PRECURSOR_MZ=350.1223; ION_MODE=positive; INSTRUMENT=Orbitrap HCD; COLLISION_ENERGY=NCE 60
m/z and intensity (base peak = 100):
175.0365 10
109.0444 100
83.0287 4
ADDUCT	[M+H]+
NEUTRAL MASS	349.1150
CANDIDATE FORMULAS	C16H14F3N5O (-0.1 ppm), C18H20FNO3S (+0.7 ppm), C12H20ClN5O5 (-0.8 ppm), C11H24ClNO9 (+3.0 ppm); 40 CHNOPSFCl formulas within 5 ppm
FORMULA	C16H14F3N5O
PRECURSOR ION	C16H15F3N5O+
FRAGMENTS	175.0365 C8H6F3O+
SMILES	n1cc(C)cn1-c1cc(NCc2ccccc2OC(F)(F)F)ncn1
